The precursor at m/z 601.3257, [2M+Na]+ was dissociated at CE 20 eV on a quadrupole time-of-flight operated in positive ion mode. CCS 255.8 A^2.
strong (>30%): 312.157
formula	C17H23NO3
precursor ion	C34H46N2NaO6+
fragments	312.157 C17H23NNaO3+
